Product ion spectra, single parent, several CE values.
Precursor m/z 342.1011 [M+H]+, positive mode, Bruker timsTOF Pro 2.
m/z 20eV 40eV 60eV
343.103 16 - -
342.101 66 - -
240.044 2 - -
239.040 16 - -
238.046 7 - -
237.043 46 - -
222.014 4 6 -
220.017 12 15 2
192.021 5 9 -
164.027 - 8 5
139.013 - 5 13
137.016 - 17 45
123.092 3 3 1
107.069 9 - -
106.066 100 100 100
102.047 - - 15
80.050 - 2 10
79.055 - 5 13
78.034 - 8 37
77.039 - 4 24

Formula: C18H16ClN3O2
Smiles: C(C)(NC(=O)Cc1coc(-c2ccc(Cl)cc2)n1)c1cccnc1
